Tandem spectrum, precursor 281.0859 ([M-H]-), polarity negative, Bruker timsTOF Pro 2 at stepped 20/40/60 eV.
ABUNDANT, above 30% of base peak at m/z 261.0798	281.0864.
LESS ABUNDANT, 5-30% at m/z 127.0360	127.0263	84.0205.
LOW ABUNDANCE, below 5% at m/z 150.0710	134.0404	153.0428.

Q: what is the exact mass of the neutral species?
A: 282.0928
Q: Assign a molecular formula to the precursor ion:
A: C12H11F2N4O2-
Q: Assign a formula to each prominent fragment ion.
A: 261.0798 C12H10FN4O2-; 127.0360 C7H5F2-; 127.0263 C3H3N4O2-; 84.0205 C2H2N3O-
Q: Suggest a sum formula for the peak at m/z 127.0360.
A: C7H5F2-
Q: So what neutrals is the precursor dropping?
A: FH (hydrogen fluoride) to 261.0798
Q: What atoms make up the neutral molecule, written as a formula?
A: C12H12F2N4O2
Q: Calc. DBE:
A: 8
Q: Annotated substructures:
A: amide, benzene ring, aryl fluoride
Q: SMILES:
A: [nH]1[nH]c(C(=O)NC(C)Cc2c(F)cccc2F)nc1=O
